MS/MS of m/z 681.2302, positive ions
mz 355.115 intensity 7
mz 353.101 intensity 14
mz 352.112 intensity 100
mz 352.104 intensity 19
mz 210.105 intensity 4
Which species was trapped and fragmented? [2M+Na]+
Mass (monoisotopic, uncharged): 329.1198
Identify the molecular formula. C17H19N3O2S
Rings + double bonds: 10
Structural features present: alcohol; urea; pyridine; thiophene
Can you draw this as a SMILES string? Cc1cc(-c2ncccc2NC(=O)NC2C=CC(CO)C2)cs1
Instrument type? Bruker timsTOF Pro 2
Collision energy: stepped 20/40/60 eV
CCS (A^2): 249.1
